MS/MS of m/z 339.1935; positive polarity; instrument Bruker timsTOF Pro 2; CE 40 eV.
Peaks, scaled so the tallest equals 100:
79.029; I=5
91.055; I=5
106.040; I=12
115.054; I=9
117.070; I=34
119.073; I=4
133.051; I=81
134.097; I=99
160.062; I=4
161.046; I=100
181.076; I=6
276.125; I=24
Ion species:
[M+H]+
Which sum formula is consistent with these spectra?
C18H22N6O
Molecular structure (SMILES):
Cc1ccc(C(CNC(=O)Cc2nc3ncccn3n2)N(C)C)cc1
Putative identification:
N-[2-(dimethylamino)-2-(4-methylphenyl)ethyl]-2-{[1,2,4]triazolo[1,5-a]pyrimidin-2-yl}acetamide
